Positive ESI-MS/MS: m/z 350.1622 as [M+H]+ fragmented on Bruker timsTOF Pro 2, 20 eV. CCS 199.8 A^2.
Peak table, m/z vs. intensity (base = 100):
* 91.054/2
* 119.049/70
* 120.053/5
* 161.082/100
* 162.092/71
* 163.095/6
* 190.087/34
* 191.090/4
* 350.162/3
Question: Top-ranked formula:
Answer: C19H19N5O2
Question: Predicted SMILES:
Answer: O=C(Nc1ccc(-c2nnc[nH]2)cc1)C(C)NC(=O)c1cccc(C)c1
